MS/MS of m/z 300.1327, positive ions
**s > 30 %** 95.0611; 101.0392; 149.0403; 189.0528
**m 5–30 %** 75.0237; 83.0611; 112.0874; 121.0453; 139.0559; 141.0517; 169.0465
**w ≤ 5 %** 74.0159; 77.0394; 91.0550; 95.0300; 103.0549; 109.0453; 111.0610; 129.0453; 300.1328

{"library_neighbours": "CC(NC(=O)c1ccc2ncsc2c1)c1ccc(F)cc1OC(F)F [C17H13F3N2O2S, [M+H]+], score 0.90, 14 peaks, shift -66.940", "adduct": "[M+H]+", "neutral_mass": "299.1245", "candidate_formulas": "C10H18N7O2P (-1.8 ppm), C14H16F3N3O (+2.9 ppm), C17H15F2N3 (+6.8 ppm), C7H13F4N9 (+8.1 ppm), C9H19F2N5O2S (+8.9 ppm); 32 CHNOPSFCl formulas within 10 ppm", "formula": "C14H16F3N3O", "precursor_ion": "C14H17F3N3O+", "smiles": "c1(C(C)NCc2ccnn2C)ccc(F)cc1OC(F)F", "instrument": "Bruker timsTOF Pro 2", "collision_energy": "stepped 20/40/60 eV", "ccs": "164.5"}
